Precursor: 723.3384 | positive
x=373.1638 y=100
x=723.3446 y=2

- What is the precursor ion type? [2M+Na]+
- Predicted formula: C20H22N4O2
- Give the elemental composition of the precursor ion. C40H44N8NaO4+
- Which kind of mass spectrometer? Bruker timsTOF Pro 2
- Energy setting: 20 eV
- CCS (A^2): 269.3
